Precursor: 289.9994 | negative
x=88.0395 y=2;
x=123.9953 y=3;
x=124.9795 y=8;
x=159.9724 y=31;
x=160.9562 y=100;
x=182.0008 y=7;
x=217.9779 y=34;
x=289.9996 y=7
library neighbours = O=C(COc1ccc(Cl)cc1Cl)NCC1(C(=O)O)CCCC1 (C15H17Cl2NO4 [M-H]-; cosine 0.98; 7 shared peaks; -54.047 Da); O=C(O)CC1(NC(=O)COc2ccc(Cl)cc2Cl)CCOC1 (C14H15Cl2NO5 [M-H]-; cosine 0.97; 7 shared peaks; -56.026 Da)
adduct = [M-H]-
formula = C11H11Cl2NO4
precursor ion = C11H10Cl2NO4-
smiles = O(CC(=O)NCCC(=O)O)c1ccc(Cl)cc1Cl
name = 3-[2-(2,4-dichlorophenoxy)acetamido]propanoic acid
instrument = Bruker timsTOF Pro 2
collision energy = 20/40/60 eV combined
ccs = 164.3
